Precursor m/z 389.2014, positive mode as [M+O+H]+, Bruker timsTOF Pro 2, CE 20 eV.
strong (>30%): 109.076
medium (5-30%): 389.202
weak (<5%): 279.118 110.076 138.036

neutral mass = 372.1984
precursor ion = C20H29N4O2S+
formula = C20H28N4OS
groups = amide, tertiary amine, piperidine, thiophene, pyrazole
smiles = C1CC2(CCN1Cc1cn(C)nc1C)CC2N(Cc1ccsc1)C(C)=O
name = N-{6-[(1,3-dimethyl-1H-pyrazol-4-yl)methyl]-6-azaspiro[2.5]octan-1-yl}-N-[(thiophen-3-yl)methyl]acetamide
